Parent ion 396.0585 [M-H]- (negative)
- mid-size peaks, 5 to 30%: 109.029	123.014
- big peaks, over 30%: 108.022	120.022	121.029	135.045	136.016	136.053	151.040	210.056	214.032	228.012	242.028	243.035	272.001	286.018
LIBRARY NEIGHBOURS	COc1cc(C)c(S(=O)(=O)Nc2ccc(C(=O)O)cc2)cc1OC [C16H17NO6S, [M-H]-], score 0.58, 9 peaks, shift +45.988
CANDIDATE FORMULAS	C9H21ClFN5O5S2 (+0.3 ppm), C17H19NO6S2 (+1.0 ppm), C9H22Cl2N5O6P (-6.8 ppm); 197 CHNOPSFCl formulas within 10 ppm
FORMULA	C17H19NO6S2
PRECURSOR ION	C17H18NO6S2-
FRAGMENTS	286.018 C14H8NO4S-, 136.053 C8H8O2-, 135.045 C8H7O2-, 121.029 C7H5O2-, 120.022 C7H4O2-
GROUPS	carboxylic acid; methoxy; aniline nitrogen; sulfonamide; thioether; benzene ring
SMILES	COc1cc(C)c(S(=O)(=O)Nc2ccc(C(=O)O)cc2SC)cc1OC
NAME	4-(4,5-dimethoxy-2-methylbenzenesulfonamido)-3-(methylsulfanyl)benzoic acid
INSTRUMENT	Bruker timsTOF Pro 2
COLLISION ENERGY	60 eV
CCS	187.9
